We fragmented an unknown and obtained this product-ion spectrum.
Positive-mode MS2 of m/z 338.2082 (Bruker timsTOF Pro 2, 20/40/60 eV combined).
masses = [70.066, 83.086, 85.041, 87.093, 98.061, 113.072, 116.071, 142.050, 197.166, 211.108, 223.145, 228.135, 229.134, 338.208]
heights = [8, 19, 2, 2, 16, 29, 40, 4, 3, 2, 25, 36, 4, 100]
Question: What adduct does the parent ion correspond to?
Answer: [M+H]+
Question: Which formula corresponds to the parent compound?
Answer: C17H27N3O4
Question: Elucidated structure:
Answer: O=C(O)C1CCN(C(=O)NC2CCN(C(=O)C3CCCCC3)C2)C1
